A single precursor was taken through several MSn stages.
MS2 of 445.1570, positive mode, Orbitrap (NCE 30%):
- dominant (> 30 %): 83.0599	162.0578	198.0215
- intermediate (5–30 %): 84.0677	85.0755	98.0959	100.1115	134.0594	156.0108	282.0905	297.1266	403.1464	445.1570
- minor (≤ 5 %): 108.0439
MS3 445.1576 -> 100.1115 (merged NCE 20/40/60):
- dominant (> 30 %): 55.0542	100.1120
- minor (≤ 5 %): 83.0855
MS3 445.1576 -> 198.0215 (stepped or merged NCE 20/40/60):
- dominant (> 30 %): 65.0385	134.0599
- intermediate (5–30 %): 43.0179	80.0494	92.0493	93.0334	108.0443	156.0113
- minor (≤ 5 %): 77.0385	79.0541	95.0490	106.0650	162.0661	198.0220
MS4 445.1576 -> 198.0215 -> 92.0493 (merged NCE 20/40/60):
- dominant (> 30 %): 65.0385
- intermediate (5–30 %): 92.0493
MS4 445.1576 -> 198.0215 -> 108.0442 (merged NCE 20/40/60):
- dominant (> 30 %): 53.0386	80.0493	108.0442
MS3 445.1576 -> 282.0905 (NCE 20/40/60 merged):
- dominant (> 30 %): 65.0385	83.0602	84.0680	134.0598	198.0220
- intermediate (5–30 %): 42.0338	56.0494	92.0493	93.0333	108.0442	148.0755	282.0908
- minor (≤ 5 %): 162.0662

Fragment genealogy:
C18H29N4O5S2+ -(C12H15N3O5S2)-> C6H14N+
C18H29N4O5S2+ -(C10H21N3O2S)-> C8H8NO3S+ -(C2H2O3S)-> C6H6N+
C18H29N4O5S2+ -(C6H13NO2S)-> C12H16N3O3S+
adduct	[M+H]+
formula	C18H28N4O5S2
smiles	CC(=O)Nc1ccc(S(=O)(=O)N2CCN(S(=O)(=O)N3CCCCCC3)CC2)cc1
